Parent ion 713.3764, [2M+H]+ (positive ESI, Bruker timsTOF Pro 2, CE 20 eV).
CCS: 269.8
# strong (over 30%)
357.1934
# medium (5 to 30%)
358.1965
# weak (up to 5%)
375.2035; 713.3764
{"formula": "C19H24N4O3", "fragments": "357.1934 C19H25N4O3+"}
